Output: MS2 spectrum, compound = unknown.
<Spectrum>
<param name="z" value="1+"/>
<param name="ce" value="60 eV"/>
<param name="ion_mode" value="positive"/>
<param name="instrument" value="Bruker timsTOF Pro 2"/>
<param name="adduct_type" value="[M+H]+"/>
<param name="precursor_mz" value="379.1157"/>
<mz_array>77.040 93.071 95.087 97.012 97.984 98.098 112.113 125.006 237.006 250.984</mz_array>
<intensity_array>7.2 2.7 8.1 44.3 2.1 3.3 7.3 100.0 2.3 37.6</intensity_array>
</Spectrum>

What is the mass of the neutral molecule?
378.1072
The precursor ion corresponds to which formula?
C18H23N2O3S2+
Determine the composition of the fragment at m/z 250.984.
C11H7O3S2+
Elemental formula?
C18H22N2O3S2
Tentative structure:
CC1CCCN(C(=O)c2ccc(S(=O)(=O)c3ccccc3)s2)C1CN
